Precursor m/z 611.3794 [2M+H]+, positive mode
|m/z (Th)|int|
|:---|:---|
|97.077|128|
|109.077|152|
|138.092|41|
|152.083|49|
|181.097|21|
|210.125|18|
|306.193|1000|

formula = C15H23N5O2
smiles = CCC(NC(=O)NCc1c(C)n[nH]c1C)c1c(C)noc1C
instrument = Bruker timsTOF Pro 2
collision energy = 20/40/60 eV combined
ccs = 237.1
